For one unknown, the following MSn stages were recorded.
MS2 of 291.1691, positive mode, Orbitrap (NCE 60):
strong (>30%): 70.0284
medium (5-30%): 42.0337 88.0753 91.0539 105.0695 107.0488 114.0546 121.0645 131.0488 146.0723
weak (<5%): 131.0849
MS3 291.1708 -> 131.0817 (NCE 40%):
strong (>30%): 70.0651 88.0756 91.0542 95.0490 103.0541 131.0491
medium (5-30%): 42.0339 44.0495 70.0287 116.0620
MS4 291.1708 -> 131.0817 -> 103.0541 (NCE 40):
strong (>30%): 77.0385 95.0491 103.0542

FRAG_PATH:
C16H23N2O3+ -(C11H12O)-> C5H11N2O2+
In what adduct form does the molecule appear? [M+H]+. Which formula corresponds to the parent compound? C16H22N2O3. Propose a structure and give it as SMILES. COc1ccccc1C1(CNC(=O)N2CCOCC2)CC1.
